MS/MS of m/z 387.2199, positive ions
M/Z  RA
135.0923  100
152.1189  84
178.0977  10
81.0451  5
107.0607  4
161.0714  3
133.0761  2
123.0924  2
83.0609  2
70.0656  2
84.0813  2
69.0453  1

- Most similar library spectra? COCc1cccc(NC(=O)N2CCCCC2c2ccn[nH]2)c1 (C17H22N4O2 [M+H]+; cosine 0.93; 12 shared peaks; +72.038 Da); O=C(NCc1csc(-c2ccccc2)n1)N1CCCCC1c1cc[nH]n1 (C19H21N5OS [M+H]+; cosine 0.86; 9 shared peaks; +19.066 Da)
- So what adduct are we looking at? [M+H]+
- What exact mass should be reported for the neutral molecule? 386.2118
- Neutral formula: C21H27FN4O2
- Annotate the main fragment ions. 178.0977 C9H12N3O+, 107.0607 C6H7N2+, 81.0451 C4H5N2+
- m/z 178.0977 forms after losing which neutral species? C12H16FNO
- Deduced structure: O=C(NCC1(c2ccc(F)cc2)CCOCC1)N1CCCCC1c1cc[nH]n1
- Which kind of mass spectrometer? Bruker timsTOF Pro 2
- Which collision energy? 40 eV
- Collision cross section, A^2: 187.2
